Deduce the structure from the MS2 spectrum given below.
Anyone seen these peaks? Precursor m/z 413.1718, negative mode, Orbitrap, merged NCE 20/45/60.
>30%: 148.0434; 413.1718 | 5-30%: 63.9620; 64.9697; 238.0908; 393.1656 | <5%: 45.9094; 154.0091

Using [M-H]-, the arithmetic 413.1718 + 1.0073 gives 414.1791 Da for M.
formula_candidates=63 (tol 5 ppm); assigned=C20H28F2N2O3S; error=+0.5 ppm; rdbe=7
Peak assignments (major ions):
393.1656 C20H26FN2O3S-, loss of hydrogen fluoride (FH)
238.0908 C12H16NO2S-, loss of C8H11F2NO
148.0434 C5H10NO2S-, loss of C15H17F2NO
64.9697 HO2S-, loss of C20H26F2N2O
63.9620 O2S-, loss of C20H27F2N2O
Rough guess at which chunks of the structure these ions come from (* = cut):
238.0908 *c1cc(S(=O)(=O)N2CCCCC2)ccc1C
148.0434 *S(=O)(=O)N1CCCCC1
Output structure Cc1ccc(S(=O)(=O)N2CCCCC2)cc1C(=O)NCC1CCC(F)(F)CC1, formula C20H28F2N2O3S.
